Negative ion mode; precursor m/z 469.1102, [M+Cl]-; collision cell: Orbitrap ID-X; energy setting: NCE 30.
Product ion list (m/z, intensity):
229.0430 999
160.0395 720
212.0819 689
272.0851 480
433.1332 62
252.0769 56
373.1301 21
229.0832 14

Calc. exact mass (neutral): 434.1413. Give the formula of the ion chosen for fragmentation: C23H22ClN4O3S-. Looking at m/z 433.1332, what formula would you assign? C23H21N4O3S-. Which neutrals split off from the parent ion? ClH (hydrogen chloride) to 433.1332. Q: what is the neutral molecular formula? C23H22N4O3S. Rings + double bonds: 15. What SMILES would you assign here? O=C(CNC(=O)c1ccccc1)NCCSc1ccc(C(=O)Nc2ccccc2)cn1. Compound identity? N-PHENYL-6-({2-[2-(PHENYLFORMAMIDO)ACETAMIDO]ETHYL}SULFANYL)PYRIDINE-3-CARBOXAMIDE.
